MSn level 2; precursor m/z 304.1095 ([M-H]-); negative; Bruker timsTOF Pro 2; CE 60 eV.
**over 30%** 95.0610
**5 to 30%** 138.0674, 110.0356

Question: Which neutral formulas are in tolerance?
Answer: C11H20F4NO2P (0.0 ppm), C12H21Cl2N5 (-2.0 ppm), C15H16FN3O3 (-2.6 ppm), C7H18ClF2N7O2 (-3.5 ppm), C13H16ClN7 (+4.0 ppm); 39 CHNOPSFCl formulas within 10 ppm
Question: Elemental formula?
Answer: C15H16FN3O3
Question: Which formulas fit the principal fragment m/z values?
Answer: 138.0674 C6H8N3O-, 110.0356 C4H4N3O-, 95.0610 C5H7N2-
Question: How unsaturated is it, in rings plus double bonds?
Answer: 9
Question: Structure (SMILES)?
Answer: CCn1cc(C(=O)NCC(C(=O)O)c2ccc(F)cc2)cn1
Question: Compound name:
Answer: 3-[(1-ethyl-1H-pyrazol-4-yl)formamido]-2-(4-fluorophenyl)propanoic acid
